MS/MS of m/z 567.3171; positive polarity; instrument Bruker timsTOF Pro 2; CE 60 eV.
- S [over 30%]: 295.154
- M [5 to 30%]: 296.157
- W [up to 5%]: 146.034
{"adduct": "[2M+Na]+", "neutral_mass": "272.1637", "formula": "C15H20N4O", "fragments": "295.154 C15H20N4NaO+", "groups": "amide, pyrrolidine, pyrazole, pyrimidine", "name": "3-(2-methylpropyl)-1-{pyrazolo[1,5-a]pyrimidine-2-carbonyl}pyrrolidine", "smiles": "CC(C)CC1CCN(C(=O)c2cc3ncccn3n2)C1"}
